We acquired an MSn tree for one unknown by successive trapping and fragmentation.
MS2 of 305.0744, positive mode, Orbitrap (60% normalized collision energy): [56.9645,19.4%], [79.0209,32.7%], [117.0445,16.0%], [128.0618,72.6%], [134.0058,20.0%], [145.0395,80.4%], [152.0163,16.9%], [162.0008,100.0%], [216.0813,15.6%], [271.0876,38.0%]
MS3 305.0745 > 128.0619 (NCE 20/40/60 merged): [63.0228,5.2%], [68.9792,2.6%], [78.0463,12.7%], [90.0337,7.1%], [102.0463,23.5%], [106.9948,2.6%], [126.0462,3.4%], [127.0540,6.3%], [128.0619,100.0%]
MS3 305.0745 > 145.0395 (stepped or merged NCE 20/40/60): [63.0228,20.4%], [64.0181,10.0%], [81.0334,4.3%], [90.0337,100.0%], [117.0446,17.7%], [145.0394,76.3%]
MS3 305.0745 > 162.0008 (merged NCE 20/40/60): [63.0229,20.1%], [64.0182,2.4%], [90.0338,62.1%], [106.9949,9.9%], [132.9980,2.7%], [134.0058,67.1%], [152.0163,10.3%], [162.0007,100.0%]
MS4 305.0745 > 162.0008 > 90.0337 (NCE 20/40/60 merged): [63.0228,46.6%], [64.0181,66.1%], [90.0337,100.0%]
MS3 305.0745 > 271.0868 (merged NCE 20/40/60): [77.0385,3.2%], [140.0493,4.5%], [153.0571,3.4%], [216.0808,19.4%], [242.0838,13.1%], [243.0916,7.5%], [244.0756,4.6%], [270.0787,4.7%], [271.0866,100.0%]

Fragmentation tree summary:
C18H13N2OS+ -(C8H5N2OS)-> C10H8+
C18H13N2OS+ -(C10H8S)-> C8H5N2O+
C18H13N2OS+ -(C10H9N)-> C8H4NOS+
C18H13N2OS+ -(H2S)-> C18H11N2O+
- which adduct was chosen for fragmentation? [M+H]+
- Molecular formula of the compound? C18H12N2OS
- Deduced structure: O=c1c2ccccc2nc(S)n1-c1cccc2ccccc12
